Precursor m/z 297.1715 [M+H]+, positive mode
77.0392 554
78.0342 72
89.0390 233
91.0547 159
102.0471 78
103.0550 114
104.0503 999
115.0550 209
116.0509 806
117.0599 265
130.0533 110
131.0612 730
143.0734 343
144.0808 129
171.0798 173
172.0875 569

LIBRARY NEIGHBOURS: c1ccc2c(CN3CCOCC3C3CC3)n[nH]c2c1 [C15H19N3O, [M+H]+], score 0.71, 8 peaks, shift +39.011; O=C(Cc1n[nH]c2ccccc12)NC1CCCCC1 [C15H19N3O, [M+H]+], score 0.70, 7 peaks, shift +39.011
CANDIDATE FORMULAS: C9H22ClFN8 (+0.8 ppm), C17H20N4O (+1.7 ppm), C12H26FN2O3P (-7.7 ppm); 20 CHNOPSFCl formulas within 10 ppm
FORMULA: C17H20N4O
FRAGMENTS: 172.0875 C10H10N3+; 116.0509 C8H6N+; 104.0503 C7H6N+
DIAGNOSTIC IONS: 91.0547 = benzyl/tropylium, 77.0392 = phenyl
SMILES: Cc1nc(-c2cccc(CNC(=O)C3CC3C3CC3)c2)n[nH]1
INSTRUMENT: Bruker timsTOF Pro 2
COLLISION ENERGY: 60 eV
CCS: 178.0
